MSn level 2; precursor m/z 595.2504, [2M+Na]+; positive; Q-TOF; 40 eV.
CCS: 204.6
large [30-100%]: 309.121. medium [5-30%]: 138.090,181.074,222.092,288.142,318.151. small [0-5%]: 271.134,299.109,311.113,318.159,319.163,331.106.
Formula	C16H18N2O3
Rdbe	9
Smiles	c1(=O)[nH]cc(C(=O)NCC2(O)CCCC2)c2ccccc12
Name	N-[(1-hydroxycyclopentyl)methyl]-1-oxo-1,2-dihydroisoquinoline-4-carboxamide
